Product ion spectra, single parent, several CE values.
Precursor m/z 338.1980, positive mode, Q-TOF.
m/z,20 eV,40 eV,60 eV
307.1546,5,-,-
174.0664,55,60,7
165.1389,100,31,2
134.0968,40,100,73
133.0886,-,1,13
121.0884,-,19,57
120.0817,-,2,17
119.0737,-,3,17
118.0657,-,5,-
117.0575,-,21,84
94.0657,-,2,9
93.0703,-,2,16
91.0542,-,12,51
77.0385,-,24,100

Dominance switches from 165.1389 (C10H17N2+) to 77.0385 (C6H5+) across the collision energy range.
1. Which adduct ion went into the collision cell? [M+H]+
2. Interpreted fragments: 174.0664 C9H8N3O+; 165.1389 C10H17N2+; 134.0968 C9H12N+; 133.0886 C9H11N+; 121.0884 C8H11N+; 120.0817 C8H10N+; 119.0737 C8H9N+; 117.0575 C8H7N+
3. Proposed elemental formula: C19H23N5O
4. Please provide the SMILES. CN(Cc1cccc(N(C)C)c1)Cc1c(O)nnn1-c1ccccc1
